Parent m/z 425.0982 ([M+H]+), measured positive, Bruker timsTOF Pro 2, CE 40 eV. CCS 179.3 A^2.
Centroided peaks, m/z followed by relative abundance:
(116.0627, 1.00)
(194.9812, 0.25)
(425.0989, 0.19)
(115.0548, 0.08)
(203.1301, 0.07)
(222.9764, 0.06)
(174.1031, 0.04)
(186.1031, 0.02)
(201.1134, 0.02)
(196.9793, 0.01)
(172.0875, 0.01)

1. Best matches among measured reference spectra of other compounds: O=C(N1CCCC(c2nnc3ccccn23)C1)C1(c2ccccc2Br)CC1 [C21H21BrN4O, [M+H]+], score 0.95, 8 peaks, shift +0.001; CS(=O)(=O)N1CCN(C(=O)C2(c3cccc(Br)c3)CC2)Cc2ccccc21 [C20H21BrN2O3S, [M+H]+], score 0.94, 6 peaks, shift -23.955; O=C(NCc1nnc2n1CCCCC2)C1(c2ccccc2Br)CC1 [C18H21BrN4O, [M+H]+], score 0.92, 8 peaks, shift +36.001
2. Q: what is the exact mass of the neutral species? 424.0899
3. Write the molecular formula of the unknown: C21H21BrN4O
4. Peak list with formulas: 194.9812 C9H8Br+; 116.0627 C9H8+; 115.0548 C9H7+
5. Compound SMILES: O=C(N1CCCC(c2nnc3ccccn23)C1)C1(c2cccc(Br)c2)CC1
